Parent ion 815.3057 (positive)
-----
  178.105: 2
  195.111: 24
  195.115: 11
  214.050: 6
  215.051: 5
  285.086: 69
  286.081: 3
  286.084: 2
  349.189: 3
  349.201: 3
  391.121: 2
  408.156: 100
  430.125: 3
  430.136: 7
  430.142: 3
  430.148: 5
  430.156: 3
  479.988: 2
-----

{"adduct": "[2M+H]+", "formula": "C22H21N3O5", "smiles": "c1cc(OC)ccc1NC(=O)C(C)NC(=O)c1ccccc1NC(=O)c1ccco1", "instrument": "Bruker timsTOF Pro 2", "collision_energy": "20 eV", "ccs": "267.2"}
